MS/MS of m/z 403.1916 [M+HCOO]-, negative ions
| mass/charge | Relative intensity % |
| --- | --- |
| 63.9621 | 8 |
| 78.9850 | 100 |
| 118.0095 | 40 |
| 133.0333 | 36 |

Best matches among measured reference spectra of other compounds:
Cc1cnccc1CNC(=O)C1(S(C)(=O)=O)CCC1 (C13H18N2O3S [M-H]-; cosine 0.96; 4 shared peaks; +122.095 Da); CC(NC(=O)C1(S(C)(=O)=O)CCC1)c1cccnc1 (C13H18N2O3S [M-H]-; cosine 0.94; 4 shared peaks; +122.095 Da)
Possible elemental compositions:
C18H26N6S (-1.6 ppm), C17H30N2O4S (+2.1 ppm), C16H33Cl2FN2O (-5.6 ppm), C14H26N6O5 (-8.6 ppm), C13H26N8O2S (+9.6 ppm); 54 CHNOPSFCl formulas within 10 ppm
Elemental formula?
C17H30N2O4S
Proposed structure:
CS(=O)(=O)C1CCCN(C(=O)NC2CCOC3(CCCCC3)C2)C1
Which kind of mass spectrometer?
Bruker timsTOF Pro 2
CE:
60 eV
CCS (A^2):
199.3
